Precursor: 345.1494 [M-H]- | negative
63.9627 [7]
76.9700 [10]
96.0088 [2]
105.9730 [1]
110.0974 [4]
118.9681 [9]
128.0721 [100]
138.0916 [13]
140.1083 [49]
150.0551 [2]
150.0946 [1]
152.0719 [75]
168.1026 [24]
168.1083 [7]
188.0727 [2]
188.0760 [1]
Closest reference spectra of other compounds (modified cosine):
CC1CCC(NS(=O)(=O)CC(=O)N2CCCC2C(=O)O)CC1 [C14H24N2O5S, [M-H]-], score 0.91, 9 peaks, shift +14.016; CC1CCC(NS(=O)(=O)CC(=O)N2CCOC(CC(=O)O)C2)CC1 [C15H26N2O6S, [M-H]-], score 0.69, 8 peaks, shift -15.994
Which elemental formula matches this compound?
C15H26N2O5S
Give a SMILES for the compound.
CC1CCC(NS(=O)(=O)CC(=O)N2CCCCC2C(=O)O)CC1
Name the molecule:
1-{2-[(4-methylcyclohexyl)sulfamoyl]acetyl}piperidine-2-carboxylic acid
Instrument:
Bruker timsTOF Pro 2
Which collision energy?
60 eV
CCS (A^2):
179.8
